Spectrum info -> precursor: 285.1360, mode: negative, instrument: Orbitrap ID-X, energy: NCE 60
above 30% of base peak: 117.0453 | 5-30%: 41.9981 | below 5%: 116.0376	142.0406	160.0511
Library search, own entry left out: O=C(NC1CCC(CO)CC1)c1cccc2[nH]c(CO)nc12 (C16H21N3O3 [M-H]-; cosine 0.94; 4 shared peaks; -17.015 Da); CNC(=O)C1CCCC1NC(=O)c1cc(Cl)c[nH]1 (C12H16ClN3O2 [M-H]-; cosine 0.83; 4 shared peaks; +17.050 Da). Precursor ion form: [M-H]-. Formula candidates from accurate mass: C7H20ClFN8O (0.0 ppm), C15H18N4O2 (+1.1 ppm), C8H18N10S (-1.3 ppm), C10H19ClN8 (+4.0 ppm), C13H23N2O3P (-4.7 ppm); 11 CHNOPSFCl formulas within 5 ppm. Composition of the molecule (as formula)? C15H18N4O2. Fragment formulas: 117.0453 C7H5N2-, 41.9981 CNO-. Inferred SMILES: CNC(=O)C1CCCC1NC(=O)c1ccc2[nH]ccc2n1.
